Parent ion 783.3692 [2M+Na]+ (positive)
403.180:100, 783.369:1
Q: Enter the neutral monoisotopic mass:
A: 380.1911
Q: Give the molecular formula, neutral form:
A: C20H26F2N2O3
Q: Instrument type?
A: Bruker timsTOF Pro 2
Q: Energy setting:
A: 20 eV
Q: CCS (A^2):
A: 267.8
